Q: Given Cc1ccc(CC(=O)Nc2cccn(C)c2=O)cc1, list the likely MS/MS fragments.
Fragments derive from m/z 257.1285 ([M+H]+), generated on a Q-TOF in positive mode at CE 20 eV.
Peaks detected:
[105.0709, 13] C8H9+
[125.0720, 100] C6H9N2O+
[239.1188, 10] C15H15N2O+
